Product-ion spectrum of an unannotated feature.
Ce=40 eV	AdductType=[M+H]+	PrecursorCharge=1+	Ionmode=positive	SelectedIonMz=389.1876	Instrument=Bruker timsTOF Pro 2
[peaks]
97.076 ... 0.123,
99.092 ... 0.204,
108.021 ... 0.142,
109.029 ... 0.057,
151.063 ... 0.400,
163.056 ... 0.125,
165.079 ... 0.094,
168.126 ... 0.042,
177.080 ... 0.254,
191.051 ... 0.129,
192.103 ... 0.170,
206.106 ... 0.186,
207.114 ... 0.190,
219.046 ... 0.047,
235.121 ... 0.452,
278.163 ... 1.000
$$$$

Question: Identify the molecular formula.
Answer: C21H25FN2O4
Question: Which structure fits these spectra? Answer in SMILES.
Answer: c1cc(COc2ccc(F)cc2)oc1C(=O)N1CCN(CC2CCOC2)CC1
Question: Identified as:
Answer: 1-{5-[(4-fluorophenoxy)methyl]furan-2-carbonyl}-4-[(oxolan-3-yl)methyl]piperazine
